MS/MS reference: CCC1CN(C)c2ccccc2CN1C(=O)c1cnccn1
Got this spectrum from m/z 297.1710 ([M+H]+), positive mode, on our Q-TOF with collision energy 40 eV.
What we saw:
178.0980[157] = C9H12N3O+
175.1263[118]
174.1285[209] = C12H16N+
159.1045[212] = C11H13N+
158.0971[257] = C11H12N+
146.0946[242]
145.0890[410] = C10H11N+
144.0815[359] = C10H10N+
134.0973[999] = C9H12N+
132.0813[122] = C9H10N+
120.0814[183] = C8H10N+
119.0732[105] = C8H9N+
118.0659[135] = C8H8N+
107.0246[122] = C5H3N2O+
106.0407[658] = C5H4N3+
79.0293[290] = C4H3N2+
CCS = 171.5
